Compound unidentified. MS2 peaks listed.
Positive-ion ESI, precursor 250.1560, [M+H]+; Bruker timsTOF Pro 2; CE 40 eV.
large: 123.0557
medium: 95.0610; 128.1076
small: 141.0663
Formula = C13H19N3O2
Smiles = CCc1nc(C(=O)N2CCC3(CCOC3)C2)c[nH]1
